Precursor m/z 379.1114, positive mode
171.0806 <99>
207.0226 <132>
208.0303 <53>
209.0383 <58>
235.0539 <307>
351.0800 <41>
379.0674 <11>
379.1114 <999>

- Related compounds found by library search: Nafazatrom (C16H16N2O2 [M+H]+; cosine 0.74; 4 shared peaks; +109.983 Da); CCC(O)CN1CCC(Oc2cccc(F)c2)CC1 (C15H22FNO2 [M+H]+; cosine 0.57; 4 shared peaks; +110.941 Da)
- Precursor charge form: [M+H]+
- What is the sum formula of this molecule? C21H18N2O3S
- What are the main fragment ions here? 235.0539 C11H11N2O2S+, 208.0303 C9H8N2O2S+, 207.0226 C9H7N2O2S+, 171.0806 C12H11O+
- Structure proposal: O=C(O)Cn1c(SCCOc2cccc3ccccc23)nc2ccccc21
- MS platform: Orbitrap ID-X
- Energy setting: NCE 20
